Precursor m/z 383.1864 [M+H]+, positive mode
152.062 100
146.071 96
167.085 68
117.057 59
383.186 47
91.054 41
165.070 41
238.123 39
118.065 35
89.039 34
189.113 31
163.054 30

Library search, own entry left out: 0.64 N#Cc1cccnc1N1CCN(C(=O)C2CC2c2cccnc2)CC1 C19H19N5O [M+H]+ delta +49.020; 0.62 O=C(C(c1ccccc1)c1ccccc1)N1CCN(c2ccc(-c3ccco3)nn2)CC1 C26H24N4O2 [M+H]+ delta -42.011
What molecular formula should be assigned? C24H22N4O
Are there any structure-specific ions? 91.054 = benzyl/tropylium
Which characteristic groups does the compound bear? amide; benzene ring; pyridine; pyrazole
Annotated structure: O=C(NCCn1cc(-c2cccnc2)cn1)C(c1ccccc1)c1ccccc1
MS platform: Orbitrap ID-X, MSn scans merged into one pseudo-MS2
Collision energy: merged NCE 20/40/45/60
